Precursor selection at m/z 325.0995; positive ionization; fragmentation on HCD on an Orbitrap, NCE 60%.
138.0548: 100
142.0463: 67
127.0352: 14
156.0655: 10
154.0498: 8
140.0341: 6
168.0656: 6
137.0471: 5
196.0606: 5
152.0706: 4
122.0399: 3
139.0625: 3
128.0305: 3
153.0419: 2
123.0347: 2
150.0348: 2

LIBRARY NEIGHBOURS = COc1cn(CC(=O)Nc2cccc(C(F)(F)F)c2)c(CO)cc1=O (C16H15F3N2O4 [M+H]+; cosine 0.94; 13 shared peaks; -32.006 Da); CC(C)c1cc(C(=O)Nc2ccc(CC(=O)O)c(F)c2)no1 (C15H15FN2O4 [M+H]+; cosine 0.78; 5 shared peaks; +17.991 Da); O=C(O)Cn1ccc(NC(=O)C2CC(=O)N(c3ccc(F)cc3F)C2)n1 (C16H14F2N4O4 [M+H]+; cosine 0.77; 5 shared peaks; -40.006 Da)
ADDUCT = [M+H]+
FORMULA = C15H14F2N2O4
SMILES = COc1cn(CC(=O)Nc2ccc(F)cc2F)c(CO)cc1=O
